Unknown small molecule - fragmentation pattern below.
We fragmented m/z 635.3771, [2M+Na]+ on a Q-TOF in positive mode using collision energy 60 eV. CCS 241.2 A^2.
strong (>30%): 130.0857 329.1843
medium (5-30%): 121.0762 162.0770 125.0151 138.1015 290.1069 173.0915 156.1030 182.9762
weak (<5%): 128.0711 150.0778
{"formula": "C17H26N2O3", "smiles": "COCc1ccccc1CNC(=O)N1CC(C)OC(C)(C)C1"}
